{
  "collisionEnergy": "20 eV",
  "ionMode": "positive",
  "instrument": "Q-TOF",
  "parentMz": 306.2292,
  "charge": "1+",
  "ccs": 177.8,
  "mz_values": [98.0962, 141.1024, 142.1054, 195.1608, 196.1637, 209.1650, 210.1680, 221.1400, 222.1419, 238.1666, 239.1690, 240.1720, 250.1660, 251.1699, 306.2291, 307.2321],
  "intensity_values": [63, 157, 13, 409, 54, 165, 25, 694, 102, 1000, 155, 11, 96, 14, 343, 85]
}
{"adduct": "[M+H]+", "formula": "C16H27N5O", "precursor_ion": "C16H28N5O+", "smiles": "CC(C)=CCNC(=O)N1CCCC(Cn2nc(C)nc2C)C1", "name": "3-[(3,5-dimethyl-1H-1,2,4-triazol-1-yl)methyl]-N-(3-methylbut-2-en-1-yl)piperidine-1-carboxamide"}
